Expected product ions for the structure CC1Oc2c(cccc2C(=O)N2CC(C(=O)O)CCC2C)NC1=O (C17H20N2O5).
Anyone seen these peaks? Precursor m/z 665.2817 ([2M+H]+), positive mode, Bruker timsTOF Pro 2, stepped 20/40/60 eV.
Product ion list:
333.145 = 100 (C17H21N2O5+)
265.105 = 13
190.066 = 11
190.049 = 60 (C10H8NO3+)
97.067 = 14
